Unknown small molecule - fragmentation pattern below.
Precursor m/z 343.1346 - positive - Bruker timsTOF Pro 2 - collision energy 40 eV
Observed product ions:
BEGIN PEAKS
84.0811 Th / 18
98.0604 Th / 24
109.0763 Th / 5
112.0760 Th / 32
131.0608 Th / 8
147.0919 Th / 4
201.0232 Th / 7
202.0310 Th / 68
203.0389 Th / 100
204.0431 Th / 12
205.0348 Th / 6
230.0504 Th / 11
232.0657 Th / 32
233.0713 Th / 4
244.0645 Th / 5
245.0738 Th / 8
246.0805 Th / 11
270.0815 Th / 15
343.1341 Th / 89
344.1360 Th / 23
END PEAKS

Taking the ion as [M+H]+, the neutral mass is 343.1346 - 1.0073 = 342.1273 Da.
73 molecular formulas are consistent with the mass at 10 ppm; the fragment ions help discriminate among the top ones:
C16H18N6OS +3.0 ppm, 93%
C12H23FN2O6S +3.6 ppm, 88%
C14H20FN4O3P +4.7 ppm, 89%
Formula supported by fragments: C16H18N6OS, +3.0 ppm, RDBE 11.
Working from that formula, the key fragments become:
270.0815 C13H12N5S+, loss of C3H7NO
232.0657 C10H10N5S+, loss of C6H9NO
230.0504 C10H8N5S+, loss of C6H11NO
203.0389 C9H7N4S+, loss of C7H12N2O
112.0760 C6H10NO+, loss of C10H9N5S
98.0604 C5H8NO+, loss of C11H11N5S
84.0811 C5H10N+, loss of C11H9N5OS; tetrahydropyridinium (piperidine type)
Suggested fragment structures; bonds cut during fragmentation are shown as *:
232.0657 *N(C)c1ccc2nnc(-c3ccsc3)n2n1
230.0504 *N(C)c1ccc2nnc(-c3ccsc3)n2n1
203.0389 *c1ccc2nnc(-c3ccsc3)n2n1
112.0760 *C1CCC(=O)N(C)C1
The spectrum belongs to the C16H18N6OS compound O=C1CCC(N(C)c2ccc3nnc(-c4ccsc4)n3n2)CN1C.
